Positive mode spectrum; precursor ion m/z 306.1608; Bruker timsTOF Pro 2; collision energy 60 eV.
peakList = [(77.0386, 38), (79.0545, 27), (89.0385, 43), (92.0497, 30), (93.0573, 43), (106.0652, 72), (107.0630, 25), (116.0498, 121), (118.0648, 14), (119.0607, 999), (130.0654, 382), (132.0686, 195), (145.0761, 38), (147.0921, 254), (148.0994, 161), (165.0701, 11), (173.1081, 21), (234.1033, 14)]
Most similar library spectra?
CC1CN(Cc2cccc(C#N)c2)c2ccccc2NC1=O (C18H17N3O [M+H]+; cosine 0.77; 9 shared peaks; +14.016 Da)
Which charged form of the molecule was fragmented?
[M+H]+
Elemental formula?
C19H19N3O
Inferred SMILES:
CC(=O)N1CCCN(Cc2cccc(C#N)c2)c2ccccc21
Compound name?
3-[(5-acetyl-2,3,4,5-tetrahydro-1H-1,5-benzodiazepin-1-yl)methyl]benzonitrile
